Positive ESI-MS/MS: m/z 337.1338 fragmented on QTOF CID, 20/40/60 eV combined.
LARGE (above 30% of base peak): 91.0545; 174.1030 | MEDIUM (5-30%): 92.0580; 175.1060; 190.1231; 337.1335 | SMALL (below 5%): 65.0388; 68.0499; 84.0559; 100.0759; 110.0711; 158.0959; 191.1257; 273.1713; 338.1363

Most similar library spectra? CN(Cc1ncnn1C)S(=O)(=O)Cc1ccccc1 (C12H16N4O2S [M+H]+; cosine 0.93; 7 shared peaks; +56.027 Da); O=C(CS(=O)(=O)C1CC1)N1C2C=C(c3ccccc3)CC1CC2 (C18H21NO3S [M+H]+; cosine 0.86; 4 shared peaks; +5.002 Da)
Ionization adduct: [M+H]+
MolecularFormula: C15H20N4O3S
Major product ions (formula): 91.0545 C7H7+
Q: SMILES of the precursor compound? COC1CC(c2nncn2C)N(S(=O)(=O)Cc2ccccc2)C1
State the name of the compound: 3-[(2S,4R)-4-methoxy-1-phenylmethanesulfonylpyrrolidin-2-yl]-4-methyl-4H-1,2,4-triazole
